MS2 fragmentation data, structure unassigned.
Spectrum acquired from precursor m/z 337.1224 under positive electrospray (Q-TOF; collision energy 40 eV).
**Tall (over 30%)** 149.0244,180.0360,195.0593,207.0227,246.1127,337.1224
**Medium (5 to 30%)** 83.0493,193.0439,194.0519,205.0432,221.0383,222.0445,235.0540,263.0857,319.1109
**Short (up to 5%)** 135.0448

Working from [M+H]+: M = 337.1224 - 1.0073 = 336.1151 Da.
Elemental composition C16H20N2O4S (+2.2 ppm, RDBE 8), picked from 79 formulas within 10 ppm.
Fragment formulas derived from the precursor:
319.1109 C16H19N2O3S+, loss of water (H2O)
235.0540 C11H11N2O2S+, loss of C5H10O2
207.0227 C9H7N2O2S+, loss of C7H14O2
195.0593 C9H11N2OS+, loss of C7H10O3
194.0519 C9H10N2OS+, loss of C7H11O3
193.0439 C9H9N2OS+, loss of C7H12O3
180.0360 C8H8N2OS+, loss of C8H13O3
Portions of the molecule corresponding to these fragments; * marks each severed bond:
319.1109 *C(=O)CC(C)(C)CC(=O)Nc1cc2sc(C)nc2cc1OC
235.0540 *CC(=O)Nc1cc2sc(C)nc2cc1OC
195.0593 *Nc1cc2sc(C)nc2cc1OC
194.0519 *Nc1cc2sc(C)nc2cc1OC
The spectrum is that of 4-[(5-methoxy-2-methyl-1,3-benzothiazol-6-yl)carbamoyl]-3,3-dimethylbutanoic acid, C16H20N2O4S, SMILES COc1cc2nc(C)sc2cc1NC(=O)CC(C)(C)CC(=O)O.
